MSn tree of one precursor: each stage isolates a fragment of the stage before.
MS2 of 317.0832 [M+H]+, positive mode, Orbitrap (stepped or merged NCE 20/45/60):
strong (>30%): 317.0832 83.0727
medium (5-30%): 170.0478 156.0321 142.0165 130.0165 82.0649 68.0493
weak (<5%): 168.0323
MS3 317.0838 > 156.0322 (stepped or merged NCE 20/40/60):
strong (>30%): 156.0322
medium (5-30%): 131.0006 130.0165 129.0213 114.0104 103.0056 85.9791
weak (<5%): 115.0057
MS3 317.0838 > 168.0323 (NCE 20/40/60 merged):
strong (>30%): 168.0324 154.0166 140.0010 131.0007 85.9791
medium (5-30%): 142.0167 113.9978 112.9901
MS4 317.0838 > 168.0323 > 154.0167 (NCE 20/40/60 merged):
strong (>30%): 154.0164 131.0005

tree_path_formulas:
C12H18ClN4O2S+ -(C6H11NO2S)-> C6H7ClN3+
C12H18ClN4O2S+ -(C5H11NO2S)-> C7H7ClN3+ -(CH2)-> C6H5ClN3+
Q: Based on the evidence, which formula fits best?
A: C12H17ClN4O2S
Q: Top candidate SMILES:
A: O=S(=O)(C1CC1)N1CCCN(c2ncc(Cl)cn2)CC1
